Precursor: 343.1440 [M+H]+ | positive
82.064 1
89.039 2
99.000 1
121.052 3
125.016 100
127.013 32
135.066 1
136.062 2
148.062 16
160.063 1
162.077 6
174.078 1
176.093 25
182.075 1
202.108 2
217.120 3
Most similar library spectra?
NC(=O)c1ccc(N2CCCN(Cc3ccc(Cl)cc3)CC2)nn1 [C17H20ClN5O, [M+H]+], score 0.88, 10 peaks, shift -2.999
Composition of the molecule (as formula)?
C17H19ClN6
Peak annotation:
176.093 C8H10N5+, 148.062 C6H6N5+, 125.016 C7H6Cl+
Are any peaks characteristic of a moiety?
125.016 = chlorobenzyl
What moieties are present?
tertiary amine, benzene ring, aryl chloride
Any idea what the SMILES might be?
Clc1ccc(CN2CCCN(c3nccn4cnnc34)CC2)cc1
Identify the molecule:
1-[(4-chlorophenyl)methyl]-4-{[1,2,4]triazolo[4,3-a]pyrazin-8-yl}-1,4-diazepane
Instrument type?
Bruker timsTOF Pro 2
Energy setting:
40 eV
Collision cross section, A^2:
177.0
